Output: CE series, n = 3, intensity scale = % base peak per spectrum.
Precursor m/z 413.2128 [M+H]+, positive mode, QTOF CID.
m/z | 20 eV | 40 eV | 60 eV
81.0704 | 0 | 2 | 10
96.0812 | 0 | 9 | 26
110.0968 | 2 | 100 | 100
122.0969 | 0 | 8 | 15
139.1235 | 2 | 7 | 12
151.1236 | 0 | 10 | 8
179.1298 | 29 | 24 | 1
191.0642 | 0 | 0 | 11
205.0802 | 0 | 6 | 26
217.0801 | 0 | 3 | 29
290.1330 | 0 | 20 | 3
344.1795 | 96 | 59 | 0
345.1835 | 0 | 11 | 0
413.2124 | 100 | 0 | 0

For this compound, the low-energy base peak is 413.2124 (C21H29N6OS+) and the high-energy base peak is 110.0968 (C7H12N+).
1. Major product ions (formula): 344.1795 C19H26N3OS+; 290.1330 C15H20N3OS+; 217.0801 C12H13N2S+; 205.0802 C11H13N2S+; 191.0642 C10H11N2S+; 179.1298 C9H15N4+; 139.1235 C8H15N2+; 122.0969 C8H12N+
2. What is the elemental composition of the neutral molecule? C21H28N6OS
3. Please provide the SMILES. N#Cc1c(NC(=O)CCN2CCCCC2Cn2ccnn2)sc2c1CCCCC2
